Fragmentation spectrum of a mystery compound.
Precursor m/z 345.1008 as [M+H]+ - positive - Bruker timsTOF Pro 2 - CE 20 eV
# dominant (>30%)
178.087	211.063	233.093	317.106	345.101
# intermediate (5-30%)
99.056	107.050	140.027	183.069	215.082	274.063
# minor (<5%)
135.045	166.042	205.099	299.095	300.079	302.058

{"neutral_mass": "344.0928", "precursor_ion": "C18H18ClN2O3+", "neutral_losses": "CO (carbon monoxide) to 317.106", "formula": "C18H17ClN2O3", "smiles": "O=C1NCCN(C(=O)Cc2cccc(O)c2)C1c1ccccc1Cl", "name": "3-(2-chlorophenyl)-4-[2-(3-hydroxyphenyl)acetyl]piperazin-2-one"}
